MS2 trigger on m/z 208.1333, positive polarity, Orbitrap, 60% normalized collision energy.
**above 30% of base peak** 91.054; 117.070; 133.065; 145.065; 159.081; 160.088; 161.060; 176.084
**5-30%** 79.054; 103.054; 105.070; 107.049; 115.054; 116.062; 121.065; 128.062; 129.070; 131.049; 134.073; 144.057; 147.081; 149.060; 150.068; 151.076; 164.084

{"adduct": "[M+H]+", "formula": "C12H17NO2", "smiles": "COc1cc2c(cc1OC)C(C)NCC2", "name": "Salsolidine"}
